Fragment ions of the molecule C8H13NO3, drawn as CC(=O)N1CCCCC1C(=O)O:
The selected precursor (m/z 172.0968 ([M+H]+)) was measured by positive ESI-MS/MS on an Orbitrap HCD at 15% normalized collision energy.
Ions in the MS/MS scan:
Big peaks: m/z 84.0810, 126.0919, 130.0869
Mid-size peaks: m/z 154.0870, 172.0979
